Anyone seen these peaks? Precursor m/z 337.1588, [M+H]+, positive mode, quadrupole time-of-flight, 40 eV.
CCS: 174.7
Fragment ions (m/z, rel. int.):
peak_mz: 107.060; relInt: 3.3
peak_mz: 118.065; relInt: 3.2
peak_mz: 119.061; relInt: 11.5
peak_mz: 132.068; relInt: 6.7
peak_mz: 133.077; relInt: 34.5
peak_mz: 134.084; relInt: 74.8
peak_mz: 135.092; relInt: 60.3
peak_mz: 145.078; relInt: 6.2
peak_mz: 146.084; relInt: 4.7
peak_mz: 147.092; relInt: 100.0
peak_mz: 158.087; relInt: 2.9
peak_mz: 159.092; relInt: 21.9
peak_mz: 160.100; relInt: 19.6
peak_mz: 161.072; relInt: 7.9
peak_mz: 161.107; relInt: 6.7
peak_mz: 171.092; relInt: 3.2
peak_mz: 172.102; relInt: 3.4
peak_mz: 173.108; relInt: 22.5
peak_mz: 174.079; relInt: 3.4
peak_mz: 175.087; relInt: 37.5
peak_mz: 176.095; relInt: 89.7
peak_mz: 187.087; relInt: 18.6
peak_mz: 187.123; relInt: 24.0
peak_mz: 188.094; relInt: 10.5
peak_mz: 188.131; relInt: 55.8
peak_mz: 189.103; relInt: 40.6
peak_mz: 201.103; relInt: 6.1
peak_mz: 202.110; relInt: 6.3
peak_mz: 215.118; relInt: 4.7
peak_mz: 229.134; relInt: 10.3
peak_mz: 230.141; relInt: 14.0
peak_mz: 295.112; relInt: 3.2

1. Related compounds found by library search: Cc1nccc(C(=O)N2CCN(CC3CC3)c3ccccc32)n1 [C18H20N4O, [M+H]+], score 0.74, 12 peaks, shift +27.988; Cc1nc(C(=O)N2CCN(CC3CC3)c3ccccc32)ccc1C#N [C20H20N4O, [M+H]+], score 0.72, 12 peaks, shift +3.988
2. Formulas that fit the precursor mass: C17H24N2O3S (+2.3 ppm), C9H21ClN10O2 (-6.6 ppm), C18H25O4P (+7.4 ppm), C22H24OS (-9.7 ppm); 51 CHNOPSFCl formulas within 10 ppm
3. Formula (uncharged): C17H24N2O3S
4. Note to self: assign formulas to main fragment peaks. 188.131 C12H16N2+, 176.095 C10H12N2O+, 147.092 C9H11N2+, 135.092 C8H11N2+, 134.084 C8H10N2+
5. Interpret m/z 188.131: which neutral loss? C5H9O3S
6. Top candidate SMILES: CCCS(=O)(=O)CC(=O)N1CCN(CC2CC2)c2ccccc21
7. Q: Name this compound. 1-[4-(cyclopropylmethyl)-1,2,3,4-tetrahydroquinoxalin-1-yl]-2-(propane-1-sulfonyl)ethan-1-one
